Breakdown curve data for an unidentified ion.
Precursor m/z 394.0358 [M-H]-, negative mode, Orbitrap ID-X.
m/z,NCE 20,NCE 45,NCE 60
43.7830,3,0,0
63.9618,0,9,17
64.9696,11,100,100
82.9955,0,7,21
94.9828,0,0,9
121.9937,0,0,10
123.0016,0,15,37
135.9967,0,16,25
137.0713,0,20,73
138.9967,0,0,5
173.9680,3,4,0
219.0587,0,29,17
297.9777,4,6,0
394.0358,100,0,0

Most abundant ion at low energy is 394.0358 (C16H16N3O3S3-); at high energy it is 64.9696 (HO2S-).
1. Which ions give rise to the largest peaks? 219.0587 C11H11N2OS-; 137.0713 C7H9N2O-; 123.0016 C5H3N2S-; 121.9937 C5H2N2S-; 82.9955 C4H3S-; 64.9696 HO2S-; 63.9618 O2S-
2. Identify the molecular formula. C16H17N3O3S3
3. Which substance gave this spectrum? 4-(5-CYCLOPENTYL-1,2,4-OXADIAZOL-3-YL)-N-[(THIOPHEN-2-YL)METHYL]THIOPHENE-2-SULFONAMIDE
4. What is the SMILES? c1(C2CCCC2)nc(-c2csc(S(=O)(=O)NCc3cccs3)c2)no1
